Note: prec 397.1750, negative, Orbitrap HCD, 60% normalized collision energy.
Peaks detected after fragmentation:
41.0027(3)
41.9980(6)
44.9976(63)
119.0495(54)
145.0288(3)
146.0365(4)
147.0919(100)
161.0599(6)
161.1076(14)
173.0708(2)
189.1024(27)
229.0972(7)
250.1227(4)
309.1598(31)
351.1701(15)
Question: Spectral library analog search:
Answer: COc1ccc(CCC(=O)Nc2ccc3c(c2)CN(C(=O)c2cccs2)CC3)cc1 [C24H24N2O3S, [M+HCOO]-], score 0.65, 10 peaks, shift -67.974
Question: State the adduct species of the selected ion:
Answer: [M+HCOO]-
Question: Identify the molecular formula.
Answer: C21H24N2O3
Question: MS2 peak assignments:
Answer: 351.1701 C21H23N2O3-; 309.1598 C19H21N2O2-; 189.1024 C11H13N2O-; 147.0919 C9H11N2-; 119.0495 C8H7O-
Question: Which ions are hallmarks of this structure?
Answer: 41.9980 = cyanate
Question: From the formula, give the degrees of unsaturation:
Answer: 11
Question: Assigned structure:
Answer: c1cc(OC)ccc1CCC(=O)Nc1ccc2c(c1)N(C(C)=O)CCC2
